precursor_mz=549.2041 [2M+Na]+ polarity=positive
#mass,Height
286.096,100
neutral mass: 263.1070
formula: C13H14FN3O2
rdbe: 8
instrument: Bruker timsTOF Pro 2
collision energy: 20 eV
ccs: 244.6
